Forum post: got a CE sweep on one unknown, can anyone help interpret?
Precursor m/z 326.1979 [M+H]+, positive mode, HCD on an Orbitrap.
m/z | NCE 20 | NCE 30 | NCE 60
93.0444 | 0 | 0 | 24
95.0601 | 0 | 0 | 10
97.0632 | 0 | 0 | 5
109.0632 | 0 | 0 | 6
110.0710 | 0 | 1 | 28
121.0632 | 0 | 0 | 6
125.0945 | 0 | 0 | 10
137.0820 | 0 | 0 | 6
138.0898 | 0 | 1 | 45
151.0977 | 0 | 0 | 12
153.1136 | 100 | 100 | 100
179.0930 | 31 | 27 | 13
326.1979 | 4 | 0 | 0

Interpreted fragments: 179.0930 C8H11N4O+; 153.1136 C7H13N4+; 151.0977 C7H11N4+; 138.0898 C6H10N4+; 110.0710 C5H8N3+; 95.0601 C5H7N2+; 93.0444 C5H5N2+
Assigned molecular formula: C18H23N5O
Assigned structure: Cc1cc(NC(=O)NC2Cc3ccccc3C2C)c(N(C)C)nn1
